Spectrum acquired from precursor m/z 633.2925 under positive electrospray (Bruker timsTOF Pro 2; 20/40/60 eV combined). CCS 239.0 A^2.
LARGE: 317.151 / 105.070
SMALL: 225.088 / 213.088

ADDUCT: [2M+H]+
FORMULA: C17H20N2O4
RDBE: 9
GROUPS: carboxylic acid; amide; lactam; benzene ring
SMILES: C1(C(=O)NC2(C(=O)O)CC2)CC(=O)N(Cc2ccc(C)cc2)C1
NAME: 1-{1-[(4-methylphenyl)methyl]-5-oxopyrrolidine-3-amido}cyclopropane-1-carboxylic acid
